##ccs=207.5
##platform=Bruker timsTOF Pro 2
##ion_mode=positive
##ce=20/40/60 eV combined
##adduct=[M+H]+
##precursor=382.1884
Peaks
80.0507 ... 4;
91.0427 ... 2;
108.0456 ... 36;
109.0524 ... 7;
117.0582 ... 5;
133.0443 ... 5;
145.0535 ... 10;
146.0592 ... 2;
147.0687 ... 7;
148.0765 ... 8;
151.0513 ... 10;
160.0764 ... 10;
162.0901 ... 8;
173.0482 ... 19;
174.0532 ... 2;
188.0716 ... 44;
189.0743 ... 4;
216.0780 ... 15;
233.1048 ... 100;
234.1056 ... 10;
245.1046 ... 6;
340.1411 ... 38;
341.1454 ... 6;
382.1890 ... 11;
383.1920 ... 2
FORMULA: C20H23N5O3
SMILES: COc1ccc(-n2nnc(C(=O)NCc3ccc(OC(C)C)nc3)c2C)cc1
